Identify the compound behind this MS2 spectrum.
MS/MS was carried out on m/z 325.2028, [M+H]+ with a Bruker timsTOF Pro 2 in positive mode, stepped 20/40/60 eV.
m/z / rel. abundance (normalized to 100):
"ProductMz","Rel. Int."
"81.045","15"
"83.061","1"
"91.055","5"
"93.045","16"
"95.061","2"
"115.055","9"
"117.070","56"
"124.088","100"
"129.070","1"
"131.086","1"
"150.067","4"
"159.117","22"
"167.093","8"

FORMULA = C19H24N4O
GROUPS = urea; benzene ring
SMILES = CC1CCCc2ccccc2C1NC(=O)N(C)Cc1cnccn1
